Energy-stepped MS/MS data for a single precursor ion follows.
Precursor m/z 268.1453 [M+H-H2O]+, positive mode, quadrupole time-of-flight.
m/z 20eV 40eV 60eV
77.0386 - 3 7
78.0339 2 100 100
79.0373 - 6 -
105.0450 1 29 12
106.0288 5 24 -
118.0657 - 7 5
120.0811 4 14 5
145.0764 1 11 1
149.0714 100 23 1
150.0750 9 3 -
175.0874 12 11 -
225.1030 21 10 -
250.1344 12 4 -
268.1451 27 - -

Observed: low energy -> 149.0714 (C8H9N2O+) base peak; high energy -> 78.0339 (C5H4N+) base peak.
FORMULA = C16H19N3O2
SMILES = COc1ccc(C(C)N(C)c2cc(C(N)=O)ccn2)cc1
